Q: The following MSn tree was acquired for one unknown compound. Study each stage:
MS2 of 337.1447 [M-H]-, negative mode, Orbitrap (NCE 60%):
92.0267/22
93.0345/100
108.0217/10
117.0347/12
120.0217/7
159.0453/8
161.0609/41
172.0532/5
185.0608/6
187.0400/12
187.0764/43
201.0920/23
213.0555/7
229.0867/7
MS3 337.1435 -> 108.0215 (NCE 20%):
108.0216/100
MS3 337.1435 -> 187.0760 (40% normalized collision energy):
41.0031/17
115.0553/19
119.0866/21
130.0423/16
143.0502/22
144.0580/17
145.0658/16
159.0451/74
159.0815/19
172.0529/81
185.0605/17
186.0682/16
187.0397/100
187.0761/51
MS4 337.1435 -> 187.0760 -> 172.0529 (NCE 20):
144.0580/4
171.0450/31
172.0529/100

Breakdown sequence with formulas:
C21H21O4- -(C15H17O2)-> C6H4O2-
C21H21O4- -(C9H10O2)-> C12H11O2- -(CH3)-> C11H8O2-
{"formula": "C21H22O4", "smiles": "C=CC(C)(C)c1cc(C=CC(=O)c2ccc(OC)cc2)c(O)cc1O"}
